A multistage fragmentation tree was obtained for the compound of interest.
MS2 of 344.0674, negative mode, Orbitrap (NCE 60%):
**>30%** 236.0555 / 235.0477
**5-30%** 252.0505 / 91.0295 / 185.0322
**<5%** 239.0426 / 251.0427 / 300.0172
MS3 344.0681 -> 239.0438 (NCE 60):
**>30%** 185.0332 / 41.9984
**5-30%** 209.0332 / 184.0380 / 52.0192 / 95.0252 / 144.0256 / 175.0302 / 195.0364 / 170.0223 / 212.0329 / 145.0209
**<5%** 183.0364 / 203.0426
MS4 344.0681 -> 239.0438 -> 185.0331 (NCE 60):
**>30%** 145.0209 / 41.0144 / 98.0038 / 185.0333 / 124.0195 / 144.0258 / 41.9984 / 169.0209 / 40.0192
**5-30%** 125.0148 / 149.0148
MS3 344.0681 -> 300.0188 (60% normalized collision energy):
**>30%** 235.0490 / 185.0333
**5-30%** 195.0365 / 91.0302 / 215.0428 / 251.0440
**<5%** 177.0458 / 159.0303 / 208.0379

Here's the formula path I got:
C14H13F3N3O2S- -(C2H6N)-> C12H7F3N2O2S-
{"adduct": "[M-H]-", "formula": "C14H14F3N3O2S", "smiles": "CN(C)S(=O)(=O)c1ccc(Nc2cccc(C(F)(F)F)c2)nc1"}
